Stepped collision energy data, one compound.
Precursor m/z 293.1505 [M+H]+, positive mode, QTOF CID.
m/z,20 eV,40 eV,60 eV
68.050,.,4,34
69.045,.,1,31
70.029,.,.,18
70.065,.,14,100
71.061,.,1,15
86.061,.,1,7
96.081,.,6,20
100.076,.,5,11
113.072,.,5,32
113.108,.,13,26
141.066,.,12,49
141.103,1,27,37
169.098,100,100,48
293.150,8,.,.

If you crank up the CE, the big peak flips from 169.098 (C8H13N2O2+) to 70.065 (C4H8N+).
Question: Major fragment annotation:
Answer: 169.098 C8H13N2O2+, 141.103 C7H13N2O+, 141.066 C6H9N2O2+, 113.108 C6H13N2+, 113.072 C5H9N2O+, 100.076 C5H10NO+, 96.081 C6H10N+, 71.061 C3H7N2+
Question: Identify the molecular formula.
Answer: C15H20N2O4
Question: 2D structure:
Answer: CCN1CCN(CCOc2cccc(OC)c2)C(=O)C1=O
Question: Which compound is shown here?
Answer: 1-ethyl-4-[2-(3-methoxyphenoxy)ethyl]piperazine-2,3-dione
